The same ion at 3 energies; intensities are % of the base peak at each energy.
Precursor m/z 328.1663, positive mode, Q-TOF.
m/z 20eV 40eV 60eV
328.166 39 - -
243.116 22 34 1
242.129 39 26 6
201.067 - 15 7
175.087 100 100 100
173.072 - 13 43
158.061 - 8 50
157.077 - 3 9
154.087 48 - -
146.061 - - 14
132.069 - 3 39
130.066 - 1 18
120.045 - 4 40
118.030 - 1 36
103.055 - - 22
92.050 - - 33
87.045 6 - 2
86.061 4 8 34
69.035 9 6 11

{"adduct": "[M+H]+", "fragments": "243.116 C14H15N2O2+; 242.129 C14H16N3O+; 201.067 C11H9N2O2+; 175.087 C10H11N2O+; 173.072 C10H9N2O+; 158.061 C10H8NO+; 154.087 C8H12NO2+; 146.061 C9H8NO+", "formula": "C18H21N3O3", "smiles": "Cc1cnc(-c2cccc(NC(=O)CCCNC(=O)C3CC3)c2)o1", "name": "4-(cyclopropylformamido)-N-[3-(5-methyl-1,3-oxazol-2-yl)phenyl]butanamide"}
